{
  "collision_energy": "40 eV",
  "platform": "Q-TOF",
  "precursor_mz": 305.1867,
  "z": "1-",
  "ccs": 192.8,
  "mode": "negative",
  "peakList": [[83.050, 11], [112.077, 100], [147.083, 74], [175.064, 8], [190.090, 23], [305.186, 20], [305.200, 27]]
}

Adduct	[M-H]-
Formula	C17H26N2O3
Smiles	Cc1cc(CCNC(=O)N2CCCC(CO)C2)cc(C)c1O
